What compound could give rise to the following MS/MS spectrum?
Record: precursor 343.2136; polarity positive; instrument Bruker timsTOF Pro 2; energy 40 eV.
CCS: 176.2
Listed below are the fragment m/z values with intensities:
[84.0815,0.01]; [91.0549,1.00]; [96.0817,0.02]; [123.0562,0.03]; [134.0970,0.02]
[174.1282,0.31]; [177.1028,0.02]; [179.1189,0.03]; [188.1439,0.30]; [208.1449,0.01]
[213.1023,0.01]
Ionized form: [M+H]+. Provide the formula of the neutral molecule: C19H26N4O2. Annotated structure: CN(CC1CCCCN1Cc1ccccc1)c1cc(=O)n(C)c(=O)[nH]1.
